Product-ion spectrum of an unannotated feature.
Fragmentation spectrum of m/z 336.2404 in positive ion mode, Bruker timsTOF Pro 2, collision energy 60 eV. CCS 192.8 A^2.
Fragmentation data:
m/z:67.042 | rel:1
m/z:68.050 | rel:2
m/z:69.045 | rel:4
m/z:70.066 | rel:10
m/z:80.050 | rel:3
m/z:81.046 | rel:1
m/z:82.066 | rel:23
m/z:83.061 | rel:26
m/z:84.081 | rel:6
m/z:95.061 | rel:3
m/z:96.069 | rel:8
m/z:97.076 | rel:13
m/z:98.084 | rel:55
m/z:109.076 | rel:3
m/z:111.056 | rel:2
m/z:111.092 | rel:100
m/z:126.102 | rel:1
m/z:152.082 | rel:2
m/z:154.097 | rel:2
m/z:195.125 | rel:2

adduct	[M+H]+
formula	C17H29N5O2
smiles	Cc1noc(CN2CCN(CCC(=O)NC3CCCCC3)CC2)n1
